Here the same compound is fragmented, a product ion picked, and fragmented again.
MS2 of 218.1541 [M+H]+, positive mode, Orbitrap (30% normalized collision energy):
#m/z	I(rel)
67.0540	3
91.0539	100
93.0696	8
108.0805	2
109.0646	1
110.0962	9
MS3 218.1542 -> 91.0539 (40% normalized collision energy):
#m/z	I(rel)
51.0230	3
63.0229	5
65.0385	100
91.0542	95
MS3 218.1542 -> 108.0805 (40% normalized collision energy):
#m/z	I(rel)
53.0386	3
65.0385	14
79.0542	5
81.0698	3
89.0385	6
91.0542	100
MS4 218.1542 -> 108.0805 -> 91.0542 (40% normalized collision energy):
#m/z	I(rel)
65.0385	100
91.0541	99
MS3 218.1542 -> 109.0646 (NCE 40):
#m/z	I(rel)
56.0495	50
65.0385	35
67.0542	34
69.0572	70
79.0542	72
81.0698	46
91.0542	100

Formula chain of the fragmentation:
C14H20NO+ -(C7H13NO)-> C7H7+
C14H20NO+ -(C7H10O)-> C7H10N+ -(H3N)-> C7H7+
C14H20NO+ -(C7H11N)-> C7H9O+
1. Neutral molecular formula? C14H19NO
2. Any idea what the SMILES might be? NC1C2CCCC2C1OCc1ccccc1
